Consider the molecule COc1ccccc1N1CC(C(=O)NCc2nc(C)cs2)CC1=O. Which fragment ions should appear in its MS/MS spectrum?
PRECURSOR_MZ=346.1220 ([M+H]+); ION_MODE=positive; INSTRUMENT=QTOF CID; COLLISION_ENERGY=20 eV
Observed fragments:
idx,ProductMz,Int.,ion
1,346.1225,100,C17H20N3O3S+
2,211.0541,99,
3,136.0762,80,C8H10NO+
4,129.0487,2,C5H9N2S+
5,121.0526,3,C7H7NO+
6,112.0220,13,C5H6NS+
